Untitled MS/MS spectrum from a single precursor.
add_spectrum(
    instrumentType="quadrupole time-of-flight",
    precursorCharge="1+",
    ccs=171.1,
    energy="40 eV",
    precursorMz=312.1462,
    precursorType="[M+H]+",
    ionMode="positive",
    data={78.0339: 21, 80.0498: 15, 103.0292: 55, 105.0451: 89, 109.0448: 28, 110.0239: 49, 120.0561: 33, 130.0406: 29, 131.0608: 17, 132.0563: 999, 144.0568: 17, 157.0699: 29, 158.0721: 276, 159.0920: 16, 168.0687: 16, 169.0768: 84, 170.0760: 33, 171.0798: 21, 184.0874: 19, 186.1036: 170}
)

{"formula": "C16H17N5O2", "smiles": "Cc1cc(C(=O)NC2CCN(c3ncccc3C#N)CC2)no1"}
